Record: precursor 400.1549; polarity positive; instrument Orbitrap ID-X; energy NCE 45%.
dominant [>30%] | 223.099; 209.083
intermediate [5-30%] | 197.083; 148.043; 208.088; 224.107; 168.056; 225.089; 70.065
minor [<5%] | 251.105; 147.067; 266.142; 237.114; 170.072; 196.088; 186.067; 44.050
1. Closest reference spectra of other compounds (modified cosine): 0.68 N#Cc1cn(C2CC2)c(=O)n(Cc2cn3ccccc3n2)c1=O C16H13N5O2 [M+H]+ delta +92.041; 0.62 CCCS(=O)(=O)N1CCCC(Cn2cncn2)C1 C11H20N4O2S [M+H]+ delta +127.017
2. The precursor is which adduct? [M+H]+
3. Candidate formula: C18H21N7O2S
4. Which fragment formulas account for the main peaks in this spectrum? 225.089 C11H9N6+, 148.043 C5H10NO2S+, 70.065 C4H8N+
5. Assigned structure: CN(CC1CN(c2ncnc3c2nnn3-c2ccccc2)C1)S(=O)(=O)C1CC1
